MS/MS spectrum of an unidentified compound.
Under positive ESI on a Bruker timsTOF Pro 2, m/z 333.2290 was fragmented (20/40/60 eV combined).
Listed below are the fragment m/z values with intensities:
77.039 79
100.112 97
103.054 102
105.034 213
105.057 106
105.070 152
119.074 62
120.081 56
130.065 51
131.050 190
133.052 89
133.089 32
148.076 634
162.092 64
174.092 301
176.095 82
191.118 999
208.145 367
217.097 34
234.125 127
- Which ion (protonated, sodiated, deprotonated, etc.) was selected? [M+H]+
- Fragment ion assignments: 234.125 C12H16N3O2+; 208.145 C11H18N3O+; 191.118 C11H15N2O+; 174.092 C11H12NO+; 148.076 C9H10NO+; 131.050 C9H7O+; 105.070 C8H9+; 105.034 C7H5O+
- Class-specific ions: 105.034 = benzoyl
- What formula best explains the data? C18H28N4O2
- Identify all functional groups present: amide, primary amine, urea, benzene ring
- Identify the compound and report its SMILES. CC(N)c1ccc(C(=O)NCCNC(=O)NC2CCCCC2)cc1
